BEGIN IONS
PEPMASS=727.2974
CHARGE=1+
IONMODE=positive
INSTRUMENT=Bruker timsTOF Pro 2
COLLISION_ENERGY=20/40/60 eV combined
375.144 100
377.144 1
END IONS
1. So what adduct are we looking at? [2M+Na]+
2. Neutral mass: 352.1535
3. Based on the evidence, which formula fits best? C19H20N4O3
